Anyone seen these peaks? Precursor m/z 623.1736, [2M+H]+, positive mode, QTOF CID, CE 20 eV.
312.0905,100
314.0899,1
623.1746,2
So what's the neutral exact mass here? 311.0827. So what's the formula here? C14H17NO5S. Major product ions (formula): 312.0905 C14H18NO5S+.
